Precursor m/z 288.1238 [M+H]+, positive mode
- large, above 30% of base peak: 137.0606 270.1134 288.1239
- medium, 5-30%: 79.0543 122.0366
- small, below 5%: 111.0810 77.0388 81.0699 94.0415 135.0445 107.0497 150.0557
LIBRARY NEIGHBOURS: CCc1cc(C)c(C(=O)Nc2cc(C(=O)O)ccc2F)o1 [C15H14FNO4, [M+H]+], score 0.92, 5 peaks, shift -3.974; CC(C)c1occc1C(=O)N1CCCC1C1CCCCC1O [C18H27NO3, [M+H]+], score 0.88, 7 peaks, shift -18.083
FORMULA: C16H17NO4
FRAGMENTS: 270.1134 C16H16NO3+; 137.0606 C8H9O2+; 122.0366 C7H6O2+; 111.0810 C7H11O+; 94.0415 C6H6O+; 81.0699 C6H9+; 79.0543 C6H7+; 77.0388 C6H5+
NEUTRAL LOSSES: H2O (water) to 270.1134
SMILES: CCc1cc(C)c(C(=O)Nc2cc(C(=O)O)ccc2C)o1
INSTRUMENT: Bruker timsTOF Pro 2
COLLISION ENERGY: 20/40/60 eV combined
CCS: 171.2
